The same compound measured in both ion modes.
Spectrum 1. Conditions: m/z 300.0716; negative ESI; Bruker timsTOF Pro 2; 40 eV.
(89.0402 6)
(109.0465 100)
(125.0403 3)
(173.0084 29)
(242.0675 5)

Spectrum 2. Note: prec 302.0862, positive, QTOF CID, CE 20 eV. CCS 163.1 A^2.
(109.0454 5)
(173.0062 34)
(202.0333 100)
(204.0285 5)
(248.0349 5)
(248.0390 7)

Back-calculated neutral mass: 301.0789 from 300.0716 as [M-H]-, 301.0789 from 302.0862 as [M+H]+.
Formula	C13H16FNO4S
Fragments	from the [M-H]- precursor, 242.0675 C11H13FNO2S-; 173.0084 C7H6FO2S-; 109.0465 C7H6F-; 89.0402 C7H5-
Smiles	Cc1ccc(F)cc1S(=O)(=O)N(CC(=O)O)CC1CC1
